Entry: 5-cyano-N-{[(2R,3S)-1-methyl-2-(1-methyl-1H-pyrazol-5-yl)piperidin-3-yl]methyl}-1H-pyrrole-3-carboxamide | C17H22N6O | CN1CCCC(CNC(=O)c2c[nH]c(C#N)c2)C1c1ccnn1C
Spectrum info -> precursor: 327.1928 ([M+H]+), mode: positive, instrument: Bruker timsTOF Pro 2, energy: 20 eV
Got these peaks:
83.062,3 <C4H7N2+>
110.097,43 <C7H12N+>
119.025,5 <C6H3N2O+>
149.108,3 <C9H13N2+>
161.108,4 <C10H13N2+>
178.134,55 <C10H16N3+>
180.150,14 <C10H18N3+>
192.150,45 <C11H18N3+>
231.124,4 <C12H15N4O+>
245.141,12 <C13H17N4O+>
296.151,100 <C16H18N5O+>
327.194,79 <C17H23N6O+>
CCS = 185.7
